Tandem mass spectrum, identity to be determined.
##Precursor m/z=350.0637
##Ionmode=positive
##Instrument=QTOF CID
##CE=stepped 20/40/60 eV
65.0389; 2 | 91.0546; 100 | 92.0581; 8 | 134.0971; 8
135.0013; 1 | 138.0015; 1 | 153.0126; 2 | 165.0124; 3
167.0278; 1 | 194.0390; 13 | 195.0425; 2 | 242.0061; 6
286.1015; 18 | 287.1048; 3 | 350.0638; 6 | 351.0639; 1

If [M+H]+ is correct, the neutral compound is 350.0637 - 1.0073 = 349.0564 Da.
A 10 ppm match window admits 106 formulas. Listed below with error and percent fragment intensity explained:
C12H16FN3O4S2 -0.6 ppm, 97%
C10H10F3N7O2S -1.3 ppm, 97%
C15H15N3O3S2 +2.7 ppm, 97%
C11H14F2N5O2PS -2.8 ppm, 97%
Parsimony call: C15H15N3O3S2 (+2.7 ppm, RDBE 10) beats C12H16FN3O4S2, which covers the fragments equally but needs more heteroatom kinds.
Fragments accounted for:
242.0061 C8H8N3O2S2+, loss of C7H8O
194.0390 C8H8N3OS+, loss of C7H8O2S
91.0546 C7H7+, loss of C8H9N3O3S2; benzyl/tropylium
Note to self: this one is CN(Cc1nc2ccsc2c(=O)[nH]1)S(=O)(=O)Cc1ccccc1, C15H15N3O3S2.
